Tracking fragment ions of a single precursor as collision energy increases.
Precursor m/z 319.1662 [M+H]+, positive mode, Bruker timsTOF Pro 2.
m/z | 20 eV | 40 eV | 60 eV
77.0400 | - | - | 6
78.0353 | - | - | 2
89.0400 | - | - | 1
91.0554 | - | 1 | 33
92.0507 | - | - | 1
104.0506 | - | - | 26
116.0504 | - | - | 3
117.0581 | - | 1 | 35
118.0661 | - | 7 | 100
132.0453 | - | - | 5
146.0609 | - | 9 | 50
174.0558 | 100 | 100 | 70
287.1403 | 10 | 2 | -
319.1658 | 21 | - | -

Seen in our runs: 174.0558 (C10H8NO2+) tops the low-energy scan, 118.0661 (C8H8N+) tops the high-energy scan.
- What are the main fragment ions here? 287.1403 C16H19N2O3+, 174.0558 C10H8NO2+, 146.0609 C9H8NO+, 118.0661 C8H8N+, 117.0581 C8H7N+, 104.0506 C7H6N+, 91.0554 C7H7+
- What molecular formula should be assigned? C17H22N2O4
- Write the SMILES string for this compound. C1CC(=O)Nc2ccc(C(=O)N3CC(OC)CC3COC)cc21
- Which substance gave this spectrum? 6-[(2S,4S)-4-methoxy-2-(methoxymethyl)pyrrolidine-1-carbonyl]-1,2,3,4-tetrahydroquinolin-2-one
